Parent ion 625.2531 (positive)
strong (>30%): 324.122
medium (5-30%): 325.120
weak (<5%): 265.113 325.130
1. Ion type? [2M+Na]+
2. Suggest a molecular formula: C17H19NO4
3. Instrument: Bruker timsTOF Pro 2
4. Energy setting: 60 eV
5. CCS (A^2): 229.0
